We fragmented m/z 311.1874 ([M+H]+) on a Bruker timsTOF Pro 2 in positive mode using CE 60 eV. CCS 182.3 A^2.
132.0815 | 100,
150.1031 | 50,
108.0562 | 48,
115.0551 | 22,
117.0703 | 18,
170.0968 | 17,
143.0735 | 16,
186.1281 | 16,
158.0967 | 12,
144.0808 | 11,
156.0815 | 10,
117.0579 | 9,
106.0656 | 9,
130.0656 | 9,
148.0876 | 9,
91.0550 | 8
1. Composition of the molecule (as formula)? C18H22N4O
2. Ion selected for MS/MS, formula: C18H23N4O+
3. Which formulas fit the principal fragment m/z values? 150.1031 C8H12N3+, 132.0815 C9H10N+, 117.0703 C9H9+, 115.0551 C9H7+, 108.0562 C5H6N3+
4. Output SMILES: Cn1cc(N2CCCC(Nc3ccc4c(c3)CCC4)C2=O)cn1
